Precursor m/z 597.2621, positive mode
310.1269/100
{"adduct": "[2M+Na]+", "formula": "C13H21NO6", "rdbe": "4", "instrument": "Bruker timsTOF Pro 2", "collision_energy": "20 eV", "ccs": "225.0"}
